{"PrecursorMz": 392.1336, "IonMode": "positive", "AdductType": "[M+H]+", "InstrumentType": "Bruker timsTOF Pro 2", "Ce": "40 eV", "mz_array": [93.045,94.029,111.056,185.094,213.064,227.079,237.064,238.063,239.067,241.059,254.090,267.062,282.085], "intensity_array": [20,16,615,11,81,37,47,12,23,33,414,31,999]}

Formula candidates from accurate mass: C18H16F3N5O2 (+1.8 ppm), C17H21ClF3N3O2 (-2.9 ppm), C17H26FNO4S2 (-6.1 ppm); 126 CHNOPSFCl formulas within 10 ppm. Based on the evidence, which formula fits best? C18H16F3N5O2. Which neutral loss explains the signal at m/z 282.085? C5H6N2O. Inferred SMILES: c1cnc(NC(=O)Cc2c(C)nn(-c3ccc(C(F)(F)F)cn3)c2C)c(O)c1. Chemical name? 2-{3,5-dimethyl-1-[5-(trifluoromethyl)pyridin-2-yl]-1H-pyrazol-4-yl}-N-(3-hydroxypyridin-2-yl)acetamide.
